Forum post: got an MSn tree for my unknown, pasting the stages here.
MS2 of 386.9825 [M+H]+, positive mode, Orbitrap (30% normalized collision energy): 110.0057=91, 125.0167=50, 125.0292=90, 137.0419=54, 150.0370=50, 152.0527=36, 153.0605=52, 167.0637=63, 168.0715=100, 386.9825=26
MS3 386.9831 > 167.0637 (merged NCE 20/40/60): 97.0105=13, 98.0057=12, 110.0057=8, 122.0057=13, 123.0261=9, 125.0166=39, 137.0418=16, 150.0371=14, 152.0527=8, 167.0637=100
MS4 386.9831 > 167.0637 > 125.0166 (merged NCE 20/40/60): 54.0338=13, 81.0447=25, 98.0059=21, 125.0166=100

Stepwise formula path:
C14H16BrN2O2S2+ -(C6H5BrO2S)-> C8H11N2S+ -(C3H6)-> C5H5N2S+
1. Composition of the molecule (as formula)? C14H15BrN2O2S2
2. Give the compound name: 4-bromo-N'-[2-methyl-1-(2-thienyl)propylidene]benzenesulfonohydrazide
3. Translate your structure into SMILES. CC(C)C(=NNS(=O)(=O)c1ccc(Br)cc1)c1cccs1
